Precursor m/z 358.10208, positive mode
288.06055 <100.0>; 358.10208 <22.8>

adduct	[M+H]+
candidate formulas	C18H16FN3O2S (+0.2 ppm), C11H24N3O4PS2 (+0.6 ppm), C8H20ClF3N5O3P (+1.0 ppm), C11H19ClF2N5O2P (+4.2 ppm), C23H13F2NO (-4.8 ppm); 53 CHNOPSFCl formulas within 5 ppm
formula	C18H16FN3O2S
fragments	288.06055 C14H11FN3OS+
smiles	CCCC(=O)Nc1nc2ccc(NC(=O)c3ccccc3F)cc2s1
instrument	Orbitrap ID-X
collision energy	20% (normalized)
